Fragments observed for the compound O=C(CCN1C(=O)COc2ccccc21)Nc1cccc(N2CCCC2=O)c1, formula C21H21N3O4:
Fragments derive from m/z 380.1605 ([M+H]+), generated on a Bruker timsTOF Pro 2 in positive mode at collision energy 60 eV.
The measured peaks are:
Peak m/z = 134.0607 107.0496 77.0388 79.0545 162.0555 106.0655 177.1029 150.0556 160.0760 91.0539
Relative intensity = 1000 212 125 79 75 68 49 48 31 21
Ion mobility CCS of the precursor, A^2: 185.9
